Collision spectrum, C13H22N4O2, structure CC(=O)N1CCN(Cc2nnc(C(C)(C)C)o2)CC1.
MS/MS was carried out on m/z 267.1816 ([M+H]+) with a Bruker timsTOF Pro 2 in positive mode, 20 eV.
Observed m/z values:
99.0923 7
141.1030 100
225.1717 6
267.1809 6
